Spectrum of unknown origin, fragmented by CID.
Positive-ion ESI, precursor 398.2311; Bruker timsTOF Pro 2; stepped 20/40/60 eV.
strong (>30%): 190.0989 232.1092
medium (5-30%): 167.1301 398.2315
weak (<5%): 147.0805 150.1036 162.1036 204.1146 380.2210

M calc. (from [M+H]+): 398.2311 - 1.0073 = 397.2238 Da
Elemental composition C20H27N7O2 (+3.0 ppm, RDBE 11), picked from 53 formulas within 10 ppm.
Top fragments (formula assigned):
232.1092 C12H14N3O2+, loss of C8H14N4
204.1146 C11H14N3O+, loss of C9H14N4O
190.0989 C10H12N3O+, loss of C10H16N4O
167.1301 C8H15N4+, loss of C12H13N3O2
150.1036 C8H12N3+, loss of C12H16N4O2
Q: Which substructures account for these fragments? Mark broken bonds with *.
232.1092 *C(=O)CCc1c(C)c2c(C)nn(C)c2[nH]c1=O
204.1146 *CCc1c(C)c2c(C)nn(C)c2[nH]c1=O
190.0989 *Cc1c(C)c2c(C)nn(C)c2[nH]c1=O
167.1301 *NCc1cc(C)nc(N(C)C)n1
In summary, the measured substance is Cc1cc(CNC(=O)CCc2c(C)c3c(C)nn(C)c3[nH]c2=O)nc(N(C)C)n1, of composition C20H27N7O2.
